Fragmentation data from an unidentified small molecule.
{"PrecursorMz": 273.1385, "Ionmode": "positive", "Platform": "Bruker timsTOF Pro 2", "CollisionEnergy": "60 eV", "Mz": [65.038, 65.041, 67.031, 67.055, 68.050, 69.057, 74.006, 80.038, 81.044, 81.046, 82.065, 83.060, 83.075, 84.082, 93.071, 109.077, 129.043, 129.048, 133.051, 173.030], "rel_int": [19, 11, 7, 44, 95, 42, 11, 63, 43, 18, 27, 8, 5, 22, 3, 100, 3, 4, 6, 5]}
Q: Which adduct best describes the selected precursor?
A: [M+H]+
Q: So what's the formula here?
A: C11H20N4O2S
Q: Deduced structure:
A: O=S(=O)(NC(CN)C1CC1)c1cn(CC)c(C)n1
